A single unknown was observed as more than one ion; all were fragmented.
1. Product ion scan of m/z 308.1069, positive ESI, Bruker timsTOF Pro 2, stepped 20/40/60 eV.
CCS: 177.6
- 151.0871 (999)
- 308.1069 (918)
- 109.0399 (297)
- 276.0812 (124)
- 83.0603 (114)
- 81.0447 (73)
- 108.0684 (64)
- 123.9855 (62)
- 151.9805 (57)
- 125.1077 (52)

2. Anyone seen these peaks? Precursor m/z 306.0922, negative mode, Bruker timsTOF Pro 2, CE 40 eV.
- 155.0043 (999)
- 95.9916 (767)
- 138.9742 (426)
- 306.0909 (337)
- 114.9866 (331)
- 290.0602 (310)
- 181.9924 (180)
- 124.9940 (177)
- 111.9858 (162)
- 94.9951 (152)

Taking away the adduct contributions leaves 307.0996 from 308.1069 as [M+H]+, 307.0995 from 306.0922 as [M-H]-.
Which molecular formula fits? C14H17N3O3S. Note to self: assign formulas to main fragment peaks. from the [M-H]- precursor, 290.0602 C13H12N3O3S-, 181.9924 C7H4NO3S-, 155.0043 C6H5NO2S-, 138.9742 C5HNO2S-, 95.9916 C4H2NS-. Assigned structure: COC(=O)c1csc(NC(=O)c2cc(C(C)C)nn2C)c1.
